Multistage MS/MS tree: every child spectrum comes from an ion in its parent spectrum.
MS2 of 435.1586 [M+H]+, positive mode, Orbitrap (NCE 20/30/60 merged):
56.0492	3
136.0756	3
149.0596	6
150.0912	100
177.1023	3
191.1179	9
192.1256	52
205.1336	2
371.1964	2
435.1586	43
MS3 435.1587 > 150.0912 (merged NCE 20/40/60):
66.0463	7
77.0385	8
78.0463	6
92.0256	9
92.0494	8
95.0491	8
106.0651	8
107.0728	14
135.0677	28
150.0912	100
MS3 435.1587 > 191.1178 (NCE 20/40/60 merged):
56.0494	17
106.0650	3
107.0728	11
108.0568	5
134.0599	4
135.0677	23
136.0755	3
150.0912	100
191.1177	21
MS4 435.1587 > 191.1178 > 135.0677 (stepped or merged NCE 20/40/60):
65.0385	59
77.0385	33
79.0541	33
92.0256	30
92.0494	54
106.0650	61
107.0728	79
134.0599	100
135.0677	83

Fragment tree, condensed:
C21H27N2O6S+ -(C12H15NO5S)-> C9H12NO+
C21H27N2O6S+ -(C10H12O5S)-> C11H15N2O+ -(C3H6N)-> C8H9NO+
- Give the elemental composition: C21H26N2O6S
- Suggested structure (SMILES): COc1cccc(N2CCN(S(=O)(=O)CCCOc3ccc4c(c3)OCO4)CC2)c1
